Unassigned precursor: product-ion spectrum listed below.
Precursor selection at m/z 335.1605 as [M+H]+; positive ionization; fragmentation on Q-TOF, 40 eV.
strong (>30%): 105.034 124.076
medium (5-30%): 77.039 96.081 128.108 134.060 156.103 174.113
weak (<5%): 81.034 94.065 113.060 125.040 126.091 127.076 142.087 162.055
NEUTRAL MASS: 334.1529
PRECURSOR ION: C17H23N2O5+
DIAGNOSTIC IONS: 105.034 = benzoyl, 77.039 = phenyl
FORMULA: C17H22N2O5
RDBE: 8
GROUPS: carboxylic acid; amide; methoxy; benzene ring; piperidine
SMILES: COCC1(C(=O)O)CCCN(C(=O)CNC(=O)c2ccccc2)C1
